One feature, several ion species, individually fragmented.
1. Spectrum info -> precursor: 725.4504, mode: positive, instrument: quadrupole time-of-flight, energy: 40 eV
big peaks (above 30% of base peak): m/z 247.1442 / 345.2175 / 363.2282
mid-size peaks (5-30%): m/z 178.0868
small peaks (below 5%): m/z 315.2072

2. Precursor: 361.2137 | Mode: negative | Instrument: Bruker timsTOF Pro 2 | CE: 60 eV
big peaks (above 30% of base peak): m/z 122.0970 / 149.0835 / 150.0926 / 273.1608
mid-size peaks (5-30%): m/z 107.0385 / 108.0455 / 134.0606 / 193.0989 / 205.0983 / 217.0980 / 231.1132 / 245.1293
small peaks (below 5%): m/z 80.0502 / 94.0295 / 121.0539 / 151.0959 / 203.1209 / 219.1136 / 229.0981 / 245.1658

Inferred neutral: 362.2216 from 725.4504 as [2M+H]+; 362.2210 from 361.2137 as [M-H]-
Q: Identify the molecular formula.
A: C20H30N2O4
Q: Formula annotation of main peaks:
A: from the [2M+H]+ precursor, 363.2282 C20H31N2O4+; 345.2175 C20H29N2O3+; 315.2072 C19H27N2O2+; 247.1442 C14H19N2O2+; 178.0868 C10H12NO2+
Q: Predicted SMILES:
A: N1(C(=O)c2cc(O)nc(CC(C)C)c2)CCCC1C1COCCC1(C)O
Q: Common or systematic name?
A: 4-[2-(4-hydroxy-4-methyloxan-3-yl)pyrrolidine-1-carbonyl]-6-(2-methylpropyl)pyridin-2-ol
